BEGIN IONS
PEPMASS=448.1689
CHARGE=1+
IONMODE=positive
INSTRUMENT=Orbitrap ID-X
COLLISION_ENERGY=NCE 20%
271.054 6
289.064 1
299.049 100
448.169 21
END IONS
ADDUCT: [M+H]+
FORMULA: C25H25N3O3S
SMILES: C(=O)(Cn1cnc2scc(-c3ccc(OC)cc3)c2c1=O)Nc1c(CC)cccc1CC
